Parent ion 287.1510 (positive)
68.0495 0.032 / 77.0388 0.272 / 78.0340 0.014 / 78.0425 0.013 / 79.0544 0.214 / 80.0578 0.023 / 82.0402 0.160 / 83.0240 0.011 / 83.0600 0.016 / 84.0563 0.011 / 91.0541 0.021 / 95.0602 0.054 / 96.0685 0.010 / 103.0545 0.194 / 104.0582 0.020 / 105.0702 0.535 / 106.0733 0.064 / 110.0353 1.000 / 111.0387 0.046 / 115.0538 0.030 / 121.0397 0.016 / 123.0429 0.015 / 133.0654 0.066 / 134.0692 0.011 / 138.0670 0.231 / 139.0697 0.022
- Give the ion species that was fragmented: [M+H]+
- Which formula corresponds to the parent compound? C15H18N4O2
- Identify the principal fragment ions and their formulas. 138.0670 C6H8N3O+; 133.0654 C9H9O+; 110.0353 C4H4N3O+; 105.0702 C8H9+; 103.0545 C8H7+; 82.0402 C3H4N3+; 79.0544 C6H7+; 77.0388 C6H5+
- Elucidated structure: CCn1cc(NC(=O)NC2CCOc3ccccc32)cn1
- Which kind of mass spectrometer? Bruker timsTOF Pro 2
- Which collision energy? 60 eV
- Collision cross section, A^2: 172.2
